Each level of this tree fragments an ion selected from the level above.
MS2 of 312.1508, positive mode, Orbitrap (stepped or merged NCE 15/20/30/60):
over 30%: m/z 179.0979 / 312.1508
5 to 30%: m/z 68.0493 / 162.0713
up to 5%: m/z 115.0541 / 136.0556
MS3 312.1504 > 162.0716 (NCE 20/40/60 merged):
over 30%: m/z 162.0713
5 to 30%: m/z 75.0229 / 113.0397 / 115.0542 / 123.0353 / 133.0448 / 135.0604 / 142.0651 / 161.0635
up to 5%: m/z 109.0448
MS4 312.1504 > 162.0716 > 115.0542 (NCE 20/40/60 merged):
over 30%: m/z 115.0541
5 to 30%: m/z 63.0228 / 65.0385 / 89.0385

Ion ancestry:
C18H19FN3O+ -(C8H10N2O)-> C10H9FN+ -(CH2FN)-> C9H7+
ADDUCT: [M+H]+
FORMULA: C18H18FN3O
SMILES: Cc1cccc(NC(=O)N(C2=NCCC2)c2cccc(F)c2)c1
